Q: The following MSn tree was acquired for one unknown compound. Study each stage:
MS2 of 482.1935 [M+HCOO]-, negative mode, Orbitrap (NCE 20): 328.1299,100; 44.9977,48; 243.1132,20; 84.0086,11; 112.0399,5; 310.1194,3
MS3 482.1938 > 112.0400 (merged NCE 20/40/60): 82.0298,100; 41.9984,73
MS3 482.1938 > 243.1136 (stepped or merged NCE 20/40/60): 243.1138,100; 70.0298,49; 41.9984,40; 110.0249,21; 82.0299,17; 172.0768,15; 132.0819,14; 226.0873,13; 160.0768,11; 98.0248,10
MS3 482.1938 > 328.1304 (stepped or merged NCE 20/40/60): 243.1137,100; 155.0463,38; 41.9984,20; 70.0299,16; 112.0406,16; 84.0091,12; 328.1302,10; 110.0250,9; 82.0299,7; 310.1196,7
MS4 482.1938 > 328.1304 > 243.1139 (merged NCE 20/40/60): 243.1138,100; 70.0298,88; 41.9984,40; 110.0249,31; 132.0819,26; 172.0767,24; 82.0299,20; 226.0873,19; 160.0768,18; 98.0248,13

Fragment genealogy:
C25H28N3O7- -(C20H22N2O5)-> C5H6NO2-
C25H28N3O7- -(C11H13NO5)-> C14H15N2O2-
C25H28N3O7- -(C8H10O3)-> C17H18N3O4- -(C3H3NO2)-> C14H15N2O2-
Which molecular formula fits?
C24H27N3O5
Resolved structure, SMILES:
c1ccc2c(c1)CN(C(=O)CNC(=O)C1CC(O)CN1C(=O)OCc1ccccc1)CC2
